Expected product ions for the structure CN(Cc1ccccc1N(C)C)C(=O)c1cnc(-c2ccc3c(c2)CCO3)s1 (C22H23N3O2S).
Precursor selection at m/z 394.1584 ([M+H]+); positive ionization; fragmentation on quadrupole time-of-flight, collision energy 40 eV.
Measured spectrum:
**Dominant (> 30 %)** 134.0970
**Intermediate (5–30 %)** 202.0327 / 230.0276
**Minor (≤ 5 %)** 91.0543 / 118.0656 / 119.0732
CCS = 201.3
